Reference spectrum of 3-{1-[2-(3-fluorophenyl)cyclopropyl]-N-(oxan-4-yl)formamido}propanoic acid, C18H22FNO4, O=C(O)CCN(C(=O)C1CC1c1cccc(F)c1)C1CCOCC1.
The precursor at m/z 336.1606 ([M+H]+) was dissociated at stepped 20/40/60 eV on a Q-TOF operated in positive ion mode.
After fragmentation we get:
102.0556 3 [C4H8NO2+]; 109.0457 16 [C7H6F+]; 114.0921 13 [C6H12NO+]; 115.0551 28; 125.0392 8; 133.0455 15 [C9H6F+];
135.0611 46 [C9H8F+]; 145.0455 67 [C10H6F+]; 163.0560 100 [C10H8FO+]; 173.0515 7; 174.1129 74 [C8H16NO3+]; 234.0932 8 [C13H13FNO2+];
252.1034 9 [C13H15FNO3+]; 276.1399 4 [C16H19FNO2+]; 318.1514 13 [C18H21FNO3+]; 336.1610 12 [C18H23FNO4+]
